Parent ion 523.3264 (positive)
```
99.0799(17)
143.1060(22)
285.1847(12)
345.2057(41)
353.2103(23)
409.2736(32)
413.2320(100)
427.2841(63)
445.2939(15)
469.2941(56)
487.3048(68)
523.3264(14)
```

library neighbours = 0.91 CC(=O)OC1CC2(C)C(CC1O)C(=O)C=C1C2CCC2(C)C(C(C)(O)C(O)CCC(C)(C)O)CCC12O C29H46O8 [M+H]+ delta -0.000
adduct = [M+H]+
neutral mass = 522.3193
candidate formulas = C29H46O8 (-0.3 ppm), C22H44ClFN8O3 (-3.4 ppm), C23H42ClF3N8 (+3.5 ppm), C25H45F3N4O2S (-4.6 ppm); 70 CHNOPSFCl formulas within 5 ppm
formula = C29H46O8
fragments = 487.3048 C29H43O6+, 469.2941 C29H41O5+, 427.2841 C27H39O4+, 413.2320 C25H33O5+, 345.2057 C21H29O4+
neutral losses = H4O2 (two waters) to 487.3048
groups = ester; ketone; alcohol; steroid-type tetracycle
smiles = CC(=O)OC1CC2C(=O)C=C3C(CCC4(C)C(C(C)(O)C(O)CCC(C)(C)O)CCC34O)C2(C)CC1O
name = 3-O-Acetyl-20-hydroxyecdysone
main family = Asteraceae
instrument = Orbitrap ID-X
collision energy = NCE 15
